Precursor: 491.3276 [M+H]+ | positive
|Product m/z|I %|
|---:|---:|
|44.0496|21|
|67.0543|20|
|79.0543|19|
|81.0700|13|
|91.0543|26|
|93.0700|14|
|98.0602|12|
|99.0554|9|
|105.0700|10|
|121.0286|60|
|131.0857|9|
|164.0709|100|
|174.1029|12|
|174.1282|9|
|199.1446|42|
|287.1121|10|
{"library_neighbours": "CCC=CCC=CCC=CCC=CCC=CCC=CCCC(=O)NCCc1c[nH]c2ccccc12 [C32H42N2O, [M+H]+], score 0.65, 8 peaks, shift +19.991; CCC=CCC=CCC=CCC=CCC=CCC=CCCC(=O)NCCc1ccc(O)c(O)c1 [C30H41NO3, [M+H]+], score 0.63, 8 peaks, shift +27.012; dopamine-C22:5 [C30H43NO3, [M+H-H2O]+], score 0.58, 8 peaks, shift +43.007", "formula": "C31H42N2O3", "rdbe": "12", "class": "Benzene and substituted derivatives / Benzoic acids and derivatives", "smiles": "CCC=CCC=CCC=CCC=CCC=CCC=CCCC(=O)NCCNC(=O)c1ccccc1O", "name": "Edasalonexent", "instrument": "Orbitrap ID-X", "collision_energy": "NCE 60%"}
